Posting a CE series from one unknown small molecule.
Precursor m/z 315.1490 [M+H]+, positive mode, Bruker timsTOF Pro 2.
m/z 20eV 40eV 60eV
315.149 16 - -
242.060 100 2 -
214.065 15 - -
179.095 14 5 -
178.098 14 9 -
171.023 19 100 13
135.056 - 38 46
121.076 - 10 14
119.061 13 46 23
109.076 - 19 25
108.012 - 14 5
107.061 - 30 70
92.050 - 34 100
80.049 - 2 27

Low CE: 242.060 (C9H12N3O3S+) most intense. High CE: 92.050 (C6H6N+) most intense.
Fragments: 242.060 C9H12N3O3S+; 214.065 C8H12N3O2S+; 178.098 C9H12N3O+; 171.023 C6H7N2O2S+; 135.056 C7H7N2O+; 121.076 C7H9N2+; 119.061 C7H7N2+; 109.076 C6H9N2+
Formula: C13H22N4O3S
Smiles: CCN(CC)S(=O)(=O)N(C)CC(=O)Nc1ccc(C)cn1
